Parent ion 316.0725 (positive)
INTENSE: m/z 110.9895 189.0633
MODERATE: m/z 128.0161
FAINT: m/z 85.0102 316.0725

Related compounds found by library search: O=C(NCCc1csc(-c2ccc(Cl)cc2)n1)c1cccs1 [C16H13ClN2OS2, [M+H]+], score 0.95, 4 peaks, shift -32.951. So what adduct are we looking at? [M+H]+. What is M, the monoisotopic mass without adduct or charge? 315.0653. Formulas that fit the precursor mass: C13H12F3N3OS (-0.3 ppm), C12H15Cl2N5O (-0.5 ppm), C8H16ClFN5O3P (-3.5 ppm), C10H13N5O5S (+4.7 ppm); 32 CHNOPSFCl formulas within 5 ppm. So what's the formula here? C13H12F3N3OS. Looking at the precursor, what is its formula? C13H13F3N3OS+. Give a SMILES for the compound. Cc1cc(C(F)(F)F)nc(CCNC(=O)c2ccsc2)n1. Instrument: Orbitrap ID-X. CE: NCE 30%.
